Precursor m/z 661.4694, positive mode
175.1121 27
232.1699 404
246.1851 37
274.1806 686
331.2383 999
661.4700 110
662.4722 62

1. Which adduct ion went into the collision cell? [2M+H]+
2. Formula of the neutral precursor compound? C20H30N2O2
3. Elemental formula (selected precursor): C40H61N4O4+
4. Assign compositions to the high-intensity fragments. 331.2383 C20H31N2O2+; 274.1806 C17H24NO2+; 232.1699 C15H22NO+
5. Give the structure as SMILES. O=C(CC12CC3CC(C1)CC(CC(=O)NC1CC1)(C3)C2)NC1CC1
6. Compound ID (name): N-cyclopropyl-2-{3-[(cyclopropylcarbamoyl)methyl]adamantan-1-yl}acetamide
7. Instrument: Bruker timsTOF Pro 2
8. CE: stepped 20/40/60 eV
9. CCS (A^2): 260.0
